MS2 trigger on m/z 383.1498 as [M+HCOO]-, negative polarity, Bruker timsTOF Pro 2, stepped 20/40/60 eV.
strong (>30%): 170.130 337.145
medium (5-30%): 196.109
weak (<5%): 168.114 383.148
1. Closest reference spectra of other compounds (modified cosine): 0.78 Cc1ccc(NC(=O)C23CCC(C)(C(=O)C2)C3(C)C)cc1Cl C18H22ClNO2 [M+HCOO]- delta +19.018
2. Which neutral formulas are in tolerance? C16H23ClN4O2 (+1.9 ppm), C11H23FN6O3S (-6.0 ppm), C19H21F3O2 (+6.6 ppm), C22H20F2O (+10.0 ppm); 55 CHNOPSFCl formulas within 10 ppm
3. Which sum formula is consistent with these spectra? C16H23ClN4O2
4. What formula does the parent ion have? C17H24ClN4O4-
5. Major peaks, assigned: 337.145 C16H22ClN4O2-; 196.109 C9H14N3O2-; 170.130 C8H16N3O-
6. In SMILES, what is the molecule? O=C(CNC(=O)NCc1ccc(Cl)cc1)NCC1CCNCC1
